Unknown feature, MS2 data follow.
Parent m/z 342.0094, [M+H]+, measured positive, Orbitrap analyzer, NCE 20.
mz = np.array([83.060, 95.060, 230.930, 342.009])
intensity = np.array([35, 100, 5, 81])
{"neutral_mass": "341.0025", "precursor_ion": "C12H13IN3O+", "formula": "C12H12IN3O", "groups": "amide, benzene ring, pyrazole", "smiles": "Cn1cc(CNC(=O)c2cccc(I)c2)cn1"}
